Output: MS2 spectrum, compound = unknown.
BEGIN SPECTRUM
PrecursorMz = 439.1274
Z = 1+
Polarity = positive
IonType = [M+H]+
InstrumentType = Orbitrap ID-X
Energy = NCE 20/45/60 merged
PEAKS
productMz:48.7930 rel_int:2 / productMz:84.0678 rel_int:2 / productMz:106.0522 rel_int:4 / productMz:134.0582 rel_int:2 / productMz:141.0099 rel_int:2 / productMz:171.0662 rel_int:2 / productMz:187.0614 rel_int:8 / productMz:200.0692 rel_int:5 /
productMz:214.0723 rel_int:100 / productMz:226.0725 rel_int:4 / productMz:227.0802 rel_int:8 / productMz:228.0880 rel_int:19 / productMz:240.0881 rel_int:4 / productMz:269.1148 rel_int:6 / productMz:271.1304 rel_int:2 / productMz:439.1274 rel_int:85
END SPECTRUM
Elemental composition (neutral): C21H19ClN6O3. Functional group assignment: amide, aniline nitrogen, benzene ring, piperazine, furan, aryl chloride. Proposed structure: c1(N2CCN(C(=O)COc3ccc(Cl)cc3)CC2)ccc2nnc(-c3ccco3)n2n1.
